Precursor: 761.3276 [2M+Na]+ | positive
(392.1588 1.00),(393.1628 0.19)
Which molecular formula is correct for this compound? C20H23N3O4
The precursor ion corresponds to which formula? C40H46N6NaO8+
Instrument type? Bruker timsTOF Pro 2
Which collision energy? 40 eV
CCS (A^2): 266.8
